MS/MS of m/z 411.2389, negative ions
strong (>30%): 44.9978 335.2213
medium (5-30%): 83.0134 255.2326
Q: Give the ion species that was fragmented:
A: [M+HCOO]-
Q: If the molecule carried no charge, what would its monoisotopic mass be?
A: 366.2406
Q: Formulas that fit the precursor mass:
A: C17H30F4N4 (+0.1 ppm), C21H34O5 (+0.2 ppm), C14H34N6O3S (-1.7 ppm), C12H28F2N10O (-2.4 ppm), C14H32ClFN8 (-4.2 ppm); 14 CHNOPSFCl formulas within 5 ppm
Q: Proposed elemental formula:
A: C21H34O5
Q: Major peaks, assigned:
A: 335.2213 C20H31O4-; 83.0134 C4H3O2-
Q: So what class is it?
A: Lipids and lipid-like molecules > Steroids and steroid derivatives > Hydroxysteroids
Q: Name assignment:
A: Allotetrahydrocortisol
Q: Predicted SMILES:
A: CC12CCC(O)CC1CCC1C2C(O)CC2(C)C1CCC2(O)C(=O)CO
Q: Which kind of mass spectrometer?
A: Orbitrap ID-X
Q: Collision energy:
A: NCE 30
